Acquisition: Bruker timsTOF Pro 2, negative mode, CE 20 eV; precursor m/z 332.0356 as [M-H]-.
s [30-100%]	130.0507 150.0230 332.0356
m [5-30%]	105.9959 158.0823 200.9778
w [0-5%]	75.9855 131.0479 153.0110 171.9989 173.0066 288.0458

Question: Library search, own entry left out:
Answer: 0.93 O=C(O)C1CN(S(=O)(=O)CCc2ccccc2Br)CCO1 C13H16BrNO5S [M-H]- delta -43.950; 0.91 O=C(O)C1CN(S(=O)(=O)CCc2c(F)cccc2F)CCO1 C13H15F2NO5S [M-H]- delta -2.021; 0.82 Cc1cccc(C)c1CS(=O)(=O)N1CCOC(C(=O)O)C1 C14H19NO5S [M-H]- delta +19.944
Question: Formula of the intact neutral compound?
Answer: C13H16ClNO5S
Question: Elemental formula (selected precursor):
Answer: C13H15ClNO5S-
Question: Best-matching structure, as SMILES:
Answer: O=C(O)C1CN(S(=O)(=O)CCc2cccc(Cl)c2)CCO1
